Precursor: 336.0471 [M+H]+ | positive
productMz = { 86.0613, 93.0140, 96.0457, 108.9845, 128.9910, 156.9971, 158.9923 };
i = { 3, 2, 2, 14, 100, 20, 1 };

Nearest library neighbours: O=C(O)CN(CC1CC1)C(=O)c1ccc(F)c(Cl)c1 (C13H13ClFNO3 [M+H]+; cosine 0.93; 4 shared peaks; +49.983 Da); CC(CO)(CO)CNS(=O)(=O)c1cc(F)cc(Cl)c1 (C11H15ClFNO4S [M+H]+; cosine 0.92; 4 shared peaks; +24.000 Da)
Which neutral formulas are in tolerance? C13H15ClFNO4S (+1.2 ppm), C19H7F2NO3 (+1.3 ppm), C16H14ClNO3S (+4.6 ppm); 96 CHNOPSFCl formulas within 10 ppm
What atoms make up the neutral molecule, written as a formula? C13H15ClFNO4S
Note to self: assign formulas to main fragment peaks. 128.9910 C6H3ClF+; 108.9845 C6H2Cl+
Output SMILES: CCC1C(C(=O)O)CCN1S(=O)(=O)c1cc(F)cc(Cl)c1
Which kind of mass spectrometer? Bruker timsTOF Pro 2
Collision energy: 60 eV
CCS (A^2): 167.5
